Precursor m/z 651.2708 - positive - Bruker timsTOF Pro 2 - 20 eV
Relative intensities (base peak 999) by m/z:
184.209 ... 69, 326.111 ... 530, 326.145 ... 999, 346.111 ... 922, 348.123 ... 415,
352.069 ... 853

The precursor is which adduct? [2M+H]+
Neutral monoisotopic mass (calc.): 325.1314
What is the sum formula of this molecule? C19H19NO4
Count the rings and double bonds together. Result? 11
